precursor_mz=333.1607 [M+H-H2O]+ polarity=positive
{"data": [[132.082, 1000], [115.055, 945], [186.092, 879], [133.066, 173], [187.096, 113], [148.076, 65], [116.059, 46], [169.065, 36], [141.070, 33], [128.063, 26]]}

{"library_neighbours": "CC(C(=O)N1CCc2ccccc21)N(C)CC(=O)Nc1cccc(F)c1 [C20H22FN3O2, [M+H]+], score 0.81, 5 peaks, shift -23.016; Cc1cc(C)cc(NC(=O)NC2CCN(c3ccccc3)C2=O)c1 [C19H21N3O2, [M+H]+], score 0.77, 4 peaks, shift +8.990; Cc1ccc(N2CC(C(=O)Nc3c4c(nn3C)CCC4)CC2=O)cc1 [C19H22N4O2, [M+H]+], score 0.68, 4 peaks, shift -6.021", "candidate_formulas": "C21H22N2O3 (+2.7 ppm), C13H23F5N2O3 (+3.2 ppm), C11H20F6N6 (-3.9 ppm); 55 CHNOPSFCl formulas within 10 ppm", "formula": "C21H22N2O3", "precursor_ion": "C21H21N2O2+", "fragments": "186.092 C12H12NO+, 148.076 C9H10NO+, 133.066 C9H9O+, 132.082 C9H10N+, 115.055 C9H7+", "smiles": "O=C(CCN1C(=O)CCc2ccccc21)NC1c2ccccc2CC1O", "instrument": "Bruker timsTOF Pro 2", "collision_energy": "40 eV", "ccs": "188.9"}
